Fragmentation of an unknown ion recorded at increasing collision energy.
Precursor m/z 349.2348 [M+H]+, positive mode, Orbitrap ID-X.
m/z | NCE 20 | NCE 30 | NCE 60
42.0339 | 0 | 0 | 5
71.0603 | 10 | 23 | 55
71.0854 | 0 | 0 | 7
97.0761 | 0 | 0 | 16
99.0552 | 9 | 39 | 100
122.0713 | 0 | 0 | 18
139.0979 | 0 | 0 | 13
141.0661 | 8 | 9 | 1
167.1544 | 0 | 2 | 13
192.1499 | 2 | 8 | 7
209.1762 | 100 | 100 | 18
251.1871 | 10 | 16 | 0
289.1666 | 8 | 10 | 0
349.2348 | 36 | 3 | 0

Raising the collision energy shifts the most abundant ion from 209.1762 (C11H21N4+) to 99.0552 (C4H7N2O+).
1. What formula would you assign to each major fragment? 289.1666 C15H21N4O2+; 251.1871 C13H23N4O+; 209.1762 C11H21N4+; 167.1544 C10H19N2+; 139.0979 C6H11N4+; 122.0713 C6H8N3+; 99.0552 C4H7N2O+; 97.0761 C5H9N2+
2. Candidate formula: C17H28N6O2
3. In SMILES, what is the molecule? N1CCNC(CC(=O)NN=Cc2c(C)nn(CCCCC)c2C)C1=O
